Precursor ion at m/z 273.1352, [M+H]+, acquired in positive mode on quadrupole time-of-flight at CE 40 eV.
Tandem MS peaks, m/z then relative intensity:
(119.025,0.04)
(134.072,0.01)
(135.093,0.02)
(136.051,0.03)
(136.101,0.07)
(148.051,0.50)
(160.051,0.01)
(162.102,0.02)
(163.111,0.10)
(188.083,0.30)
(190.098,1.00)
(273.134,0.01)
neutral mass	272.1273
precursor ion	C14H17N4O2+
fragments	190.098 C10H12N3O+; 188.083 C10H10N3O+; 148.051 C7H6N3O+
formula	C14H16N4O2
rdbe	9
groups	amide; aniline nitrogen; pyridine; pyrrolidine
smiles	Cc1cc(C(=O)Nc2ccc(N3CCCC3)nc2)no1
